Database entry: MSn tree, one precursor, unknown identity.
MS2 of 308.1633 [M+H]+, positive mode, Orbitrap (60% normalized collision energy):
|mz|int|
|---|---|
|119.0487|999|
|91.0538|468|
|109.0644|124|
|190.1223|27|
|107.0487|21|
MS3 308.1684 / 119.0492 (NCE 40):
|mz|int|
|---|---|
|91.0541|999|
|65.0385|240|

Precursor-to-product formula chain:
C20H22NO2+, minus C12H15NO gives C8H7O+
{"formula": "C20H21NO2", "smiles": "CC1=CC(C)(C)Nc2ccc(OC(=O)c3cccc(C)c3)cc21"}
